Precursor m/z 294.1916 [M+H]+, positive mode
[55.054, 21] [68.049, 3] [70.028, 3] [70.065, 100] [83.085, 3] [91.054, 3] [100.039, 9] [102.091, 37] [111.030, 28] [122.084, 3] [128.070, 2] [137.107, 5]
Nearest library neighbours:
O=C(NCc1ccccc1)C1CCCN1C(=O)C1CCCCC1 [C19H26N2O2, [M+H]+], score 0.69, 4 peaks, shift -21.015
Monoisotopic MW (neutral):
293.1852
Determine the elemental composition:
C14H23N5O2
IHD?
6
Structure, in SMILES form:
COC1CCN(C(=O)Nc2ncn(C3CCCCC3)n2)C1
Instrument:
Orbitrap ID-X
CE:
NCE 60
